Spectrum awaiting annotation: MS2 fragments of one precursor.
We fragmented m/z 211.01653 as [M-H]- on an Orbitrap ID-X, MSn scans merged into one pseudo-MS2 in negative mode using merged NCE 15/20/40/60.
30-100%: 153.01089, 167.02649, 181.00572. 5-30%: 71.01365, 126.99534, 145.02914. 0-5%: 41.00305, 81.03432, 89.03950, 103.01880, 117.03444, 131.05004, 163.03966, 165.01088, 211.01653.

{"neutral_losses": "CH2O (formaldehyde) to 181.00572, CO2 (carbon dioxide) to 167.02649", "formula": "C10H9ClO3", "smiles": "O=C(O)C1CCOc2ccc(Cl)cc21"}
